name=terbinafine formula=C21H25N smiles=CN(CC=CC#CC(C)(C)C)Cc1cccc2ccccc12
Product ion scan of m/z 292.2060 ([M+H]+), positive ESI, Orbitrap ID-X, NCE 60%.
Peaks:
Mass:
77.0382 79.0539 91.0539 93.0695 115.0539 141.0695
Height:
22 28 64 30 91 999
ann:
[C6H5+] [C6H7+] [C7H7+] [C7H9+] [C9H7+] [C11H9+]
